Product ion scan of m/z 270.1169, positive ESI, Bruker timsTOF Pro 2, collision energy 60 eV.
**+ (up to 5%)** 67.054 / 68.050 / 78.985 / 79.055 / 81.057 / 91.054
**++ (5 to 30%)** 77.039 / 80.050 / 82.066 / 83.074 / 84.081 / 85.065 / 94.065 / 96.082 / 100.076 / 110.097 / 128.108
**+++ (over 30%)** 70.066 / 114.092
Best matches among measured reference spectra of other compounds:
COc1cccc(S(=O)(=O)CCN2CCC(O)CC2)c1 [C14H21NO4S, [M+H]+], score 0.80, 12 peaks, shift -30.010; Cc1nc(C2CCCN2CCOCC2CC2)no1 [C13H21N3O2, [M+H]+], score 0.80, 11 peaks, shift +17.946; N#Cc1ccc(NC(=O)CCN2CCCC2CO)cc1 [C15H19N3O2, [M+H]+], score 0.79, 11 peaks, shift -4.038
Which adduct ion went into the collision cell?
[M+H]+
Neutral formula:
C13H19NO3S
Which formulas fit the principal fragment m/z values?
114.092 C6H12NO+; 96.082 C6H10N+; 82.066 C5H8N+; 77.039 C6H5+; 70.066 C4H8N+
IHD?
5
Output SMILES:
O=S(=O)(CCN1CCCC1CO)c1ccccc1
